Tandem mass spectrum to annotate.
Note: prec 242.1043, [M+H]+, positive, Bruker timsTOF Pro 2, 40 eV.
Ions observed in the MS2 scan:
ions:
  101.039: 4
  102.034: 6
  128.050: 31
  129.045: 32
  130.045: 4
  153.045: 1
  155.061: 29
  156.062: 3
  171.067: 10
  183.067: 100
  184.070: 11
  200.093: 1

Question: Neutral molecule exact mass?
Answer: 241.0964
Question: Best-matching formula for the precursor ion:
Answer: C12H12N5O+
Question: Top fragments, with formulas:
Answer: 183.067 C10H7N4+; 171.067 C9H7N4+
Question: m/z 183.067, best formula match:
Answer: C10H7N4+
Question: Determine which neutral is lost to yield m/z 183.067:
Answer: C2H5NO
Question: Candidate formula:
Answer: C12H11N5O
Question: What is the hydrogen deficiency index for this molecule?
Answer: 10
Question: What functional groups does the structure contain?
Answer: amide; benzene ring; pyrimidine
Question: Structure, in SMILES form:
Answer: CC(=O)NCc1nc2c3ccccc3ncn2n1
